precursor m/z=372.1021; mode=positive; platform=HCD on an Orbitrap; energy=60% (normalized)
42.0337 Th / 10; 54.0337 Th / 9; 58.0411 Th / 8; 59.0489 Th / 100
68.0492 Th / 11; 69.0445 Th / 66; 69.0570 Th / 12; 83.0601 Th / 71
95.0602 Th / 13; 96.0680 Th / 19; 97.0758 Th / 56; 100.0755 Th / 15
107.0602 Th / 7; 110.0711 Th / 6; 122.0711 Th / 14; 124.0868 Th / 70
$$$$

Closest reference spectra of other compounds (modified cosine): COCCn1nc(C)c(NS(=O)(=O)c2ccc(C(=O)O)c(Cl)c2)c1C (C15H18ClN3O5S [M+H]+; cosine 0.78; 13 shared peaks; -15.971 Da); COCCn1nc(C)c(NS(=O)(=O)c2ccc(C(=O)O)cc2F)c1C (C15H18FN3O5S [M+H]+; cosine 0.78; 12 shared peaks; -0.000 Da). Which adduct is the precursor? [M+H]+. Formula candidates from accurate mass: C15H18FN3O5S (-0.8 ppm), C10H19ClFN7O3S (+1.5 ppm), C23H14FNO3 (-2.6 ppm); 62 CHNOPSFCl formulas within 5 ppm. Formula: C15H18FN3O5S. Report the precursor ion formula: C15H19FN3O5S+. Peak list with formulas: 124.0868 C6H10N3+, 122.0711 C6H8N3+, 97.0758 C5H9N2+, 96.0680 C5H8N2+, 59.0489 C3H7O+. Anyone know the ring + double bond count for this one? 8. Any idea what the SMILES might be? COCCn1nc(C)c(NS(=O)(=O)c2ccc(C(=O)O)c(F)c2)c1C.
